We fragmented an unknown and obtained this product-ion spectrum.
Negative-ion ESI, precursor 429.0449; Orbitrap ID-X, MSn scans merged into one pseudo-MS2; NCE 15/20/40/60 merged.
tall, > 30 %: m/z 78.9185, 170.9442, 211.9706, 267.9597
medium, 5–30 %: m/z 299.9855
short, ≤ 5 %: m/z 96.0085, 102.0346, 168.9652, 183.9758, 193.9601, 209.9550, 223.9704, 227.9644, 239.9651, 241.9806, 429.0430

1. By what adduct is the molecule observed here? [M-H]-
2. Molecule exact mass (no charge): 430.0528
3. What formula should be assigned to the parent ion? C20H18BrN2O4-
4. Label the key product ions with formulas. 299.9855 C11H11BrNO4-, 267.9597 C10H7BrNO3-, 241.9806 C9H9BrNO2-, 223.9704 C9H7BrNO-, 211.9706 C8H7BrNO-, 209.9550 C8H5BrNO-, 170.9442 C6H4BrO-, 78.9185 Br-
5. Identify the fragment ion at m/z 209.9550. C8H5BrNO-
6. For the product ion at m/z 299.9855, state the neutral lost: C9H7N
7. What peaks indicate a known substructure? 78.9185 = bromide
8. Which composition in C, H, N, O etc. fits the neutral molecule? C20H19BrN2O4
9. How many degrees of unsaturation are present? 12
10. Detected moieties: ester, amide, methoxy, benzene ring, indole, aryl bromide
11. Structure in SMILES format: COC(=O)C(Cc1c[nH]c2ccccc12)NC(=O)COc1ccc(Br)cc1
